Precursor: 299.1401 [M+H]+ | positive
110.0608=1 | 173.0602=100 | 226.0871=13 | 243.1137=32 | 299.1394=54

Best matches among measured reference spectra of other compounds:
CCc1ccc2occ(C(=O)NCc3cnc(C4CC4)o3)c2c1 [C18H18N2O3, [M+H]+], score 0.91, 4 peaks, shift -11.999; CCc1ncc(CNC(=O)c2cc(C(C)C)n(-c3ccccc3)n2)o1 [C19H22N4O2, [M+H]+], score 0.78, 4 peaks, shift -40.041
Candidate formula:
C17H18N2O3
Unsaturation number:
10
functional_groups:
amide; benzene ring; furan
Propose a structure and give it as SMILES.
CCc1ccc2occ(C(=O)NCc3cnc(CC)o3)c2c1
MS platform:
Bruker timsTOF Pro 2
Which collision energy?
20 eV
CCS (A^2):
180.8
